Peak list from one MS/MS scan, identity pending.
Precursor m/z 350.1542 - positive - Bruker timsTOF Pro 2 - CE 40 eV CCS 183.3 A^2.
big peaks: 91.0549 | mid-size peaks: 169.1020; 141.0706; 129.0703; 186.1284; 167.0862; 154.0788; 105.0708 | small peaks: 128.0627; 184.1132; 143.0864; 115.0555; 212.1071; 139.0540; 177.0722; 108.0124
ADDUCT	[M+H]+
FORMULA	C17H23N3O3S
GROUPS	sulfonamide; urea; benzene ring; pyrrolidine
SMILES	C1C(c2ccccc2)=CC2CCC1N2C(=O)NCCS(=O)(=O)NC
